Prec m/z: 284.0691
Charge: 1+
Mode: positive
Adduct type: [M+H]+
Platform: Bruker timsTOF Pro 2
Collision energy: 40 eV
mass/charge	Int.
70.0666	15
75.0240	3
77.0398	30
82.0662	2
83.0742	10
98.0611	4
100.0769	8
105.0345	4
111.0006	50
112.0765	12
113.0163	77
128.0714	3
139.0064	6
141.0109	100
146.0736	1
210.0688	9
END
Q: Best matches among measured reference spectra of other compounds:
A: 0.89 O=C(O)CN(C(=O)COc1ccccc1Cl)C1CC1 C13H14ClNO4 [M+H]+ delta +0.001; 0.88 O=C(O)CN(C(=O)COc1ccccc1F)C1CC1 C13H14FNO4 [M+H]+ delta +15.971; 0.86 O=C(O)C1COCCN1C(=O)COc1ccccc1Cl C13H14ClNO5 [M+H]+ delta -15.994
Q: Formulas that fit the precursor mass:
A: C13H14ClNO4 (+2.4 ppm), C11H13N3O4S (-3.0 ppm), C14H15ClFNS (+7.2 ppm), C7H14F4NO4P (+7.7 ppm); 40 CHNOPSFCl formulas within 10 ppm
Q: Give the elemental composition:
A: C13H14ClNO4
Q: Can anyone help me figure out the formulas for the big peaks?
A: 141.0109 C7H6ClO+, 113.0163 C6H6Cl+, 111.0006 C6H4Cl+
Q: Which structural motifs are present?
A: carboxylic acid, amide, benzene ring, pyrrolidine, aryl chloride
Q: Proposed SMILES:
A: O=C(O)C1CCCN1C(=O)COc1ccccc1Cl
